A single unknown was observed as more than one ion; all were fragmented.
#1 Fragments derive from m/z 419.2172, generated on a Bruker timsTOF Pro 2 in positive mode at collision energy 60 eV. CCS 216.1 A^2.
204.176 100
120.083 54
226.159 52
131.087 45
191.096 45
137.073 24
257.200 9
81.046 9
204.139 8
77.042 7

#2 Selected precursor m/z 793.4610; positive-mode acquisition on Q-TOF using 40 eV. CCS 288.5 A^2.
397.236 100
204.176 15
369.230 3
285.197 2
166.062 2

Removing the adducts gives 396.2280 from 419.2172 as [M+Na]+; 396.2269 from 793.4610 as [2M+H]+.
Formula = C21H28N6O2
Fragments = from the [2M+H]+ precursor, 397.236 C21H29N6O2+, 204.176 C14H22N+
Smiles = Cc1nc(Cn2cc(C(=O)N3CCC4(CC3)C3CC5CC(C3)CC4C5)nn2)no1
